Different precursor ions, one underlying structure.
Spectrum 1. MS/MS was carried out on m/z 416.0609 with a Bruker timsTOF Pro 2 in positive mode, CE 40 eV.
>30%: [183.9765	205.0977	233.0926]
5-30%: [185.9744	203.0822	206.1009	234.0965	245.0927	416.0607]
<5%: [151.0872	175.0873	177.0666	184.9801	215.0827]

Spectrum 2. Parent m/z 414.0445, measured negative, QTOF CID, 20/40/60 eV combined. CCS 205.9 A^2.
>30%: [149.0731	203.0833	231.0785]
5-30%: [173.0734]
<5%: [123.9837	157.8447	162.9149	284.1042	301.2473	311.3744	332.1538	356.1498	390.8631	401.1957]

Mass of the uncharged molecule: 415.0536 from 416.0609 as [M+H]+; 415.0518 from 414.0445 as [M-H]-.
Composition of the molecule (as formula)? C19H18BrN3O3
Determine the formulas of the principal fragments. from the [M+H]+ precursor, 245.0927 C13H13N2O3+; 233.0926 C12H13N2O3+; 205.0977 C11H13N2O2+; 203.0822 C11H11N2O2+; 183.9765 C7H7BrN+
Proposed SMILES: c1cccc(Br)c1N1CC(C(=O)Nc2cnc3c(c2)COCC3)CC1=O
